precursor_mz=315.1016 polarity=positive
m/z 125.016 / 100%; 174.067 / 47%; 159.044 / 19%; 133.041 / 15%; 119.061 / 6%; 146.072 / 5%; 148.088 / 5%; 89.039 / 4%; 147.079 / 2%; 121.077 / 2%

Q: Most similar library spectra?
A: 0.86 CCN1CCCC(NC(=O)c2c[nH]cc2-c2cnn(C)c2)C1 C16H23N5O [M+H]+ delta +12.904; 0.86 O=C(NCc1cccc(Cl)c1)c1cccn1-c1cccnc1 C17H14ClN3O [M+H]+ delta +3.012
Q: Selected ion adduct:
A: [M+H]+
Q: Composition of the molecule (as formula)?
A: C16H15ClN4O
Q: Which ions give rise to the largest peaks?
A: 146.072 C8H8N3+, 125.016 C7H6Cl+, 89.039 C7H5+
Q: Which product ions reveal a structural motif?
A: 125.016 = chlorobenzyl
Q: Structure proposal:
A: Cn1cc(-c2c[nH]cc2C(=O)NCc2ccc(Cl)cc2)cn1
Q: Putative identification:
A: N-[(4-chlorophenyl)methyl]-4-(1-methyl-1H-pyrazol-4-yl)-1H-pyrrole-3-carboxamide
Q: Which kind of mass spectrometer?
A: Bruker timsTOF Pro 2
Q: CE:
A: 40 eV
Q: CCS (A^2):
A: 178.7
